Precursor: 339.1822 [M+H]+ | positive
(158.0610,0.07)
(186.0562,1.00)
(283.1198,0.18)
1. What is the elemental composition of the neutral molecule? C19H22N4O2
2. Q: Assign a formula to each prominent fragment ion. 283.1198 C15H15N4O2+, 186.0562 C11H8NO2+, 158.0610 C10H8NO+
3. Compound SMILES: Cc1cc(NC(=O)COc2cccc3cccnc23)n(C(C)(C)C)n1
4. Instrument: Bruker timsTOF Pro 2
5. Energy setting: 20 eV
6. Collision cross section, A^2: 184.4
